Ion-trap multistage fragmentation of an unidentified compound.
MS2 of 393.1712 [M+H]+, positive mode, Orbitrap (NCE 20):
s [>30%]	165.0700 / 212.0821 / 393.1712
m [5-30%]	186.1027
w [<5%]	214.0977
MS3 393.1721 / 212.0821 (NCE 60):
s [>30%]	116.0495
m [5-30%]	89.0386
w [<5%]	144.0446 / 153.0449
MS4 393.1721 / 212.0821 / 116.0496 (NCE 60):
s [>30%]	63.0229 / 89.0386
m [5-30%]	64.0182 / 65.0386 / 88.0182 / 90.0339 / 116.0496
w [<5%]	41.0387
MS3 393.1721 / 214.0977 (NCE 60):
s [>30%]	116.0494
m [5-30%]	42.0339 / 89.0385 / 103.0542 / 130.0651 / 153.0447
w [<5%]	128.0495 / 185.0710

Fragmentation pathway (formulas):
C25H21N4O+, minus C13H11N gives C12H10N3O+, minus C4H4N2O gives C8H6N+
C25H21N4O+, minus C13H9N gives C12H12N3O+
Q: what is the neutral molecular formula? C25H20N4O
What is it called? TrkA-IN-1
Suggested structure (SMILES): Cc1ncc(NC(=O)NC2c3ccccc3-c3ccccc32)c(-c2ccccc2)n1
